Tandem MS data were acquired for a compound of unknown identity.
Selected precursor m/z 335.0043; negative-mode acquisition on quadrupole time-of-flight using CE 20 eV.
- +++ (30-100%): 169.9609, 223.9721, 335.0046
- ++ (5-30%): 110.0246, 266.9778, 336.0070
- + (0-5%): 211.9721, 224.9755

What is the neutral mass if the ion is [M-H]-? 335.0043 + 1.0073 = 336.0116 Da.
Allowing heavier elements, C14H13BrN2O3 fits at +1.9 ppm (RDBE 9).
Proposed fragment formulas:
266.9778 C10H8BrN2O2-, loss of C4H4O
223.9721 C9H7BrNO-, loss of C5H5NO2
211.9721 C8H7BrNO-, loss of C6H5NO2
169.9609 C6H5BrN-, loss of C8H7NO3
110.0246 C5H4NO2-, loss of C9H8BrNO
Each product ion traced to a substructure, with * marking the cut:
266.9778 *C(=O)NCCC(=O)Nc1cccc(Br)c1
223.9721 *CCC(=O)Nc1cccc(Br)c1
211.9721 *CC(=O)Nc1cccc(Br)c1
169.9609 *Nc1cccc(Br)c1
Final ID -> O=C(CCNC(=O)c1ccco1)Nc1cccc(Br)c1 | C14H13BrN2O3
